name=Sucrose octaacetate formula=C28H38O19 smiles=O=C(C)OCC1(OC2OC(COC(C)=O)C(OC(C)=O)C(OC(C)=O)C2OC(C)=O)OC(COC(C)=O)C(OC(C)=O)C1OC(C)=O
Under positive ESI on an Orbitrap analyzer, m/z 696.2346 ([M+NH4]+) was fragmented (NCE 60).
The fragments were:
53.038 11 C4H5+
81.033 47 C5H5O+
97.028 17 C5H5O2+
99.044 18 C5H7O2+
109.028 100 C6H5O2+
127.039 53 C6H7O3+
169.050 86 C8H9O4+
